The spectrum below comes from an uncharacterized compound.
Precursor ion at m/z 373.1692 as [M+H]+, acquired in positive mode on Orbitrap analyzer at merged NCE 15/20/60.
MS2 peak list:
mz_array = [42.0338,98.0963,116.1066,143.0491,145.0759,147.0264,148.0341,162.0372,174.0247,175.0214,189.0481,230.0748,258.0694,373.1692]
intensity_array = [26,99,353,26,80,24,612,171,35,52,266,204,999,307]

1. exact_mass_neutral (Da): 372.1620
2. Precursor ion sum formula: C19H25N4O2S+
3. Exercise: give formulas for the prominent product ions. 258.0694 C13H12N3OS+; 230.0748 C12H12N3S+; 116.1066 C6H14NO+
4. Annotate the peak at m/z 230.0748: C12H12N3S+
5. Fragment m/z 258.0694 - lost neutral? C6H13NO
6. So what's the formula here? C19H24N4O2S
7. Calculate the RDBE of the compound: 10
8. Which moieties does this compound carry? phenol, tertiary amine, benzene ring, morpholine, thiazole
9. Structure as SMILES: Cc1cccc(C(c2sc3nc(C)nn3c2O)N2CC(C)OC(C)C2)c1
